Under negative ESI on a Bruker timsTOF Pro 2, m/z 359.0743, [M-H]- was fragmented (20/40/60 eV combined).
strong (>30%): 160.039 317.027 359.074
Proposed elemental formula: C17H17ClN4OS. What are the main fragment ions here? 317.027 C14H10ClN4OS-, 160.039 C7H4N4O-. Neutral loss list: C3H6 (propene) to 317.027. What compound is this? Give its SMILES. CC(C)Sc1cccc(Cl)c1CNc1nnc(-c2ccncc2)o1.
